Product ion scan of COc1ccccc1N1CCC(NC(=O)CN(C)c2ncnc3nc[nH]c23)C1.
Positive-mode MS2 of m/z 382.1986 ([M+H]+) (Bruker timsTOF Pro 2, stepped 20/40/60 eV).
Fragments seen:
strong (>30%): 162.079 [C7H8N5+] 190.074 [C8H8N5O+]
medium (5-30%): 135.067 382.199 [C19H24N7O2+]
weak (<5%): 119.036 [C5H3N4+] 121.052 [C5H5N4+] 133.052 [C6H5N4+] 193.135 [C11H17N2O+]
CCS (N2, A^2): 193.0
